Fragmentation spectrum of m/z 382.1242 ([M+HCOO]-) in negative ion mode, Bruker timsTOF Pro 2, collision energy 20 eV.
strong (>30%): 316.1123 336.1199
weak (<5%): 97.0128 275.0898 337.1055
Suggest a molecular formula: C16H20FN3O2S. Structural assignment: C(C(=O)NCC1CC(F)CN1Cc1cc(C)no1)c1cccs1. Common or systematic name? N-{[(2S,4S)-4-fluoro-1-[(3-methyl-1,2-oxazol-5-yl)methyl]pyrrolidin-2-yl]methyl}-2-(thiophen-2-yl)acetamide.
